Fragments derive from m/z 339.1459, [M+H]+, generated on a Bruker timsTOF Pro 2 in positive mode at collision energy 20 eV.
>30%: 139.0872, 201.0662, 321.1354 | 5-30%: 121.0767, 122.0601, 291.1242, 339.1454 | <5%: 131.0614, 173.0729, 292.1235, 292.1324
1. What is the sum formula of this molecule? C18H18N4O3
2. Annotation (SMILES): O=C(CCc1nc2ccccc2c(=O)[nH]1)NC(CO)c1ccccn1
3. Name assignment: N-[2-hydroxy-1-(pyridin-2-yl)ethyl]-3-(4-oxo-3,4-dihydroquinazolin-2-yl)propanamide
